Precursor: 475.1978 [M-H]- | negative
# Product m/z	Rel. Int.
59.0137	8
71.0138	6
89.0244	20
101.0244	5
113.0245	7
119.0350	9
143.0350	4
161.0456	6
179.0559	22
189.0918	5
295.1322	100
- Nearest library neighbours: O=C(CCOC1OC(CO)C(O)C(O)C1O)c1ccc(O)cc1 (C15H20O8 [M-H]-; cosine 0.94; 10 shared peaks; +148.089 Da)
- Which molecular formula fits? C25H32O9
- Anything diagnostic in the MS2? 113.0245 = hexuronic-acid or hexose ring fragment; 59.0137 = acetate or sugar cross-ring ion
- Chemical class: Linear diarylheptanoids
- Deduced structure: O=C(CCc1ccc(O)cc1)CC(CCc1ccc(O)cc1)OC1OC(CO)C(O)C(O)C1O
- Identified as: 1,7-bis(4-hydroxyphenyl)-5-[(2R,3R,4S,5S,6R)-3,4,5-trihydroxy-6-(hydroxymethyl)oxan-2-yl]oxyheptan-3-one
- Most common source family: Betulaceae
- MS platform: Orbitrap ID-X
- Energy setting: NCE 15%
